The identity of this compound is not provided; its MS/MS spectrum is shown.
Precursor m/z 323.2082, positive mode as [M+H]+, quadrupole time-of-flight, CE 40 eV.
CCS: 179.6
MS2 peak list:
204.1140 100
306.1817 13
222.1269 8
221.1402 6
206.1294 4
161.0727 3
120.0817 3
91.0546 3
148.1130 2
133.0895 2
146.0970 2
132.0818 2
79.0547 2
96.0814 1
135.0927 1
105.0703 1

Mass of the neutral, [M+H]+ basis: 323.2082 - 1.0073 = 322.2009 Da
10 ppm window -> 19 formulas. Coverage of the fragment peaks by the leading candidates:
C16H26N4O3 +1.3 ppm, 100%
C9H23FN10O2 +6.1 ppm, 92%
C14H23FN8 -6.4 ppm, 91%
C12H22N10O +9.7 ppm, 95%
Highest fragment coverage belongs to C16H26N4O3, which deviates by +1.3 ppm and has RDBE 6.
Which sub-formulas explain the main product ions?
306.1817 C16H24N3O3+, loss of ammonia (H3N)
221.1402 C11H17N4O+, loss of C5H10O2
206.1294 C11H16N3O+, loss of C5H11NO2
204.1140 C11H14N3O+, loss of C5H13NO2
Observed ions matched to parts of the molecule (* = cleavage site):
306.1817 *C(=O)c1cc(C2CCCN(CCOCC3CCCO3)C2)n[nH]1
221.1402 *CCN1CCCC(c2cc(C(N)=O)[nH]n2)C1
204.1140 *CCN1CCCC(c2cc(C(*)=O)[nH]n2)C1
Verdict: NC(=O)c1cc(C2CCCN(CCOCC3CCCO3)C2)n[nH]1 (formula C16H26N4O3).
